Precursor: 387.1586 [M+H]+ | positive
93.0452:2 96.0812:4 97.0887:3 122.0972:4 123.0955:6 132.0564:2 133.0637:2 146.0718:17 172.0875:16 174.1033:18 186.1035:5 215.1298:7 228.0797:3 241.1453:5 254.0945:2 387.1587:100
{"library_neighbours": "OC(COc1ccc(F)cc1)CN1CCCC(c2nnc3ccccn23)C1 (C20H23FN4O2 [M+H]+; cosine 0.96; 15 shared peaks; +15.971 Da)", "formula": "C20H23ClN4O2", "fragments": "215.1298 C12H15N4+; 186.1035 C11H12N3+; 174.1033 C10H12N3+; 172.0875 C10H10N3+; 146.0718 C8H8N3+", "smiles": "OC(COc1ccc(Cl)cc1)CN1CCCC(c2nnc3ccccn23)C1", "name": "1-(4-chlorophenoxy)-3-(3-{[1,2,4]triazolo[4,3-a]pyridin-3-yl}piperidin-1-yl)propan-2-ol", "instrument": "Bruker timsTOF Pro 2", "collision_energy": "20/40/60 eV combined", "ccs": "192.5"}
